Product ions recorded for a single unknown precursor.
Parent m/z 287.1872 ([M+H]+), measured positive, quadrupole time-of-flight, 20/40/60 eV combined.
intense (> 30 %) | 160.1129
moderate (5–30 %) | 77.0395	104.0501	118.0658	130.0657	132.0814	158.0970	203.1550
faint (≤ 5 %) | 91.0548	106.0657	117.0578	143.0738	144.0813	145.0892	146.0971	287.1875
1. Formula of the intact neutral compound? C16H22N4O
2. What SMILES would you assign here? Cc1nnc(CN(C)C2CCCN(c3ccccc3)C2)o1
